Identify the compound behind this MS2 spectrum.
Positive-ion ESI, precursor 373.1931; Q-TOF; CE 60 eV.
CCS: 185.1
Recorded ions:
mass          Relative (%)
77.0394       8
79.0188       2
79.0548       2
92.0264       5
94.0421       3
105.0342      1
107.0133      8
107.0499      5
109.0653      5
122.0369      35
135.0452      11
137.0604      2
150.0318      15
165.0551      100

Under [M+H]+, neutral M equals 373.1931 - 1.0073 = 372.1858 Da.
Taking C21H25FN2O3 from the 68 candidates at 10 ppm (+2.4 ppm error, RDBE 10).
Main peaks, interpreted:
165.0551 C9H9O3+, loss of C12H17FN2
109.0653 C7H9O+, loss of C14H17FN2O2
Fragment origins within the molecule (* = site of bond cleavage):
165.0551 *C(=O)c1ccc(OC)cc1OC
Conclusion: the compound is COc1ccc(C(=O)N2CCC(NCc3ccccc3F)CC2)c(OC)c1, formula C21H25FN2O3.
